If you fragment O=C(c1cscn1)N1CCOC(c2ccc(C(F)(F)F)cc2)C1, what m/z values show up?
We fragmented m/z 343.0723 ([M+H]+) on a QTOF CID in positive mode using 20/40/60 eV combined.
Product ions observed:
strong (>30%): 111.986 155.028 214.085 [C11H11F3N+] 343.073 [C15H14F3N2O2S+]
medium (5-30%): 83.991 [C3H2NS+] 111.002 156.012 [C6H6NO2S+] 159.042 [C8H6F3+] 165.052 177.052 [C8H8F3O+]
weak (<5%): 113.982 130.066 [C9H8N+]
CCS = 175.2
